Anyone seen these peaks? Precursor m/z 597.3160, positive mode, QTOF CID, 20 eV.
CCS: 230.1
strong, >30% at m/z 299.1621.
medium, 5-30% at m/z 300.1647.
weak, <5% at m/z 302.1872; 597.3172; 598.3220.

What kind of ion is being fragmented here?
[2M+H]+
Best-fit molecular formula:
C15H18N6O
Which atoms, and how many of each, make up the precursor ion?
C30H37N12O2+
What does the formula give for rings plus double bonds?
10
